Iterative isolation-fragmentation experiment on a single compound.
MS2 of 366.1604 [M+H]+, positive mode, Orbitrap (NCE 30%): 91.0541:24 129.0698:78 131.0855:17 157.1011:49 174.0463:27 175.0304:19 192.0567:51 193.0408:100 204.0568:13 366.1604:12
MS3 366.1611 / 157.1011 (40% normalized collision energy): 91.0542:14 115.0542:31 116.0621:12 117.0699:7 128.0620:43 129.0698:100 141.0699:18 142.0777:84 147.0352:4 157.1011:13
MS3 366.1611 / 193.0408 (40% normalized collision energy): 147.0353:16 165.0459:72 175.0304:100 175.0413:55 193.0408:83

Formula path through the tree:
C21H21FN3O2+, minus C9H8FN3O2 gives C12H13+
- What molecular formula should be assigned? C21H20FN3O2
- Resolved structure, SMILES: O=C(NCC1(c2ccccc2)CCOCC1)c1cc(F)cc2nccnc12
